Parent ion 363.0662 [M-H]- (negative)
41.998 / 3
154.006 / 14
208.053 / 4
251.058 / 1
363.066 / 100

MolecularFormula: C18H18Cl2N2O2. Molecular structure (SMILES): O=C(NCCCCNC(=O)c1cccc(Cl)c1)c1cccc(Cl)c1. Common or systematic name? 3-chloro-N-[4-[(3-chlorobenzoyl)amino]butyl]benzamide. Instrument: Orbitrap ID-X. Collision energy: 20% (normalized).
